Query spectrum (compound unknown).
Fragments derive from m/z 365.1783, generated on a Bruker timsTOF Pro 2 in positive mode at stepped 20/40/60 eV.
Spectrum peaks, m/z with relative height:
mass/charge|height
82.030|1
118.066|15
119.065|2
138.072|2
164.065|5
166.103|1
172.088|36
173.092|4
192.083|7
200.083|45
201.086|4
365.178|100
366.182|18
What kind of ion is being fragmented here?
[M+H]+
Identify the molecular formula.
C21H21FN4O
Substructure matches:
amide, benzene ring, aryl fluoride
Structure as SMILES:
Cc1ccc(F)c2c1N(C(=O)Cc1nnc(-c3ccccc3)n1C)CCC2
